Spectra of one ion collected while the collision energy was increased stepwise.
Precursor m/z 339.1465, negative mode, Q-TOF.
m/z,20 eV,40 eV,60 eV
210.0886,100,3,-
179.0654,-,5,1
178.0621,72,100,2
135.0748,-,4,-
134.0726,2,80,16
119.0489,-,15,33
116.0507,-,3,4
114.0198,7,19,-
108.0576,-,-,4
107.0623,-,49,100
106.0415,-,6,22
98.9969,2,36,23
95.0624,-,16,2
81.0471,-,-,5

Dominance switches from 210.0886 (C9H12N3O3-) to 107.0623 (C6H7N2-) across the collision energy range.
Q: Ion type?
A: [M-H]-
Q: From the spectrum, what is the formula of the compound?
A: C18H20N4O3
Q: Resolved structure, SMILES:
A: COC(=O)C(Cc1c[nH]c2ccccc12)NC(=O)c1cc(C)nn1C
